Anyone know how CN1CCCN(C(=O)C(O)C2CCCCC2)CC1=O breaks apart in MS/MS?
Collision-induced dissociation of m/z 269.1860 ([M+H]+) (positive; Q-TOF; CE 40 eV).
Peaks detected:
- Large (30-100%): 128.050 95.086 [C7H11+]
- Medium (5-30%): 101.107 [C5H13N2+] 123.081 [C8H11O+] 129.103 [C6H13N2O+] 67.054 [C5H7+] 93.070 [C7H9+] 127.087 [C6H11N2O+] 97.064 [C6H9O+] 81.070 [C6H9+] 79.054 [C6H7+]
- Small (0-5%): 70.065 [C4H8N+] 81.033 [C5H5O+] 100.075 [C5H10NO+] 72.081 [C4H10N+] 77.039
